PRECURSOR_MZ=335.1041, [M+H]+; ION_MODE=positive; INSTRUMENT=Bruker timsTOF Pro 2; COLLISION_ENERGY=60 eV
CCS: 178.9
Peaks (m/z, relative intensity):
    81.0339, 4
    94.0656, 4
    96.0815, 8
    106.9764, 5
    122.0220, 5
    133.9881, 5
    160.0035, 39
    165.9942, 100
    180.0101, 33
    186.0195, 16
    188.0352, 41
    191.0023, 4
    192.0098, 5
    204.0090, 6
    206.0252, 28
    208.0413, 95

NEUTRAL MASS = 334.0963
FORMULA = C14H17F3N2O2S
GROUPS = carboxylic acid, tertiary amine, piperidine, thiazole, trifluoromethyl
SMILES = O=C(O)C1CC1CN1CCCC(c2nc(C(F)(F)F)cs2)C1
